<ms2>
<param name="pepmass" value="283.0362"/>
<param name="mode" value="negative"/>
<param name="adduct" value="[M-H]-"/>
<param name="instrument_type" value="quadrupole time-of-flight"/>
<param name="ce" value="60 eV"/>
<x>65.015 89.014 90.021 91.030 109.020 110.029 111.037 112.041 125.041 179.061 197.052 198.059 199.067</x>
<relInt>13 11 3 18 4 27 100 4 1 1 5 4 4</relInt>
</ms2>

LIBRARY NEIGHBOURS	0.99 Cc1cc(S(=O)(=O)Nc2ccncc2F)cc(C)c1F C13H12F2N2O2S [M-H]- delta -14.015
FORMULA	C12H10F2N2O2S
FRAGMENTS	111.037 C5H4FN2-; 109.020 C5H2FN2-; 91.030 C5H3N2-; 89.014 C5HN2-
SMILES	Cc1cc(S(=O)(=O)Nc2ccncc2F)ccc1F
